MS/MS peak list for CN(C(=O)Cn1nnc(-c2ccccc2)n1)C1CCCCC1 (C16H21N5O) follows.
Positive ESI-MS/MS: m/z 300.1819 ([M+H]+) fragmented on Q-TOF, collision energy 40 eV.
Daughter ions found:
-----
70.0655 / 15 (C4H8N+)
72.0447 / 17 (C3H6NO+)
74.0604 / 9 (C3H8NO+)
79.0542 / 6 (C6H7+)
81.0702 / 15 (C6H9+)
83.0857 / 72 (C6H11+)
104.0498 / 3 (C7H6N+)
112.1128 / 100 (C7H14N+)
126.1284 / 94 (C8H16N+)
154.1234 / 23 (C9H16NO+)
-----
Ion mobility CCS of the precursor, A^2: 179.3
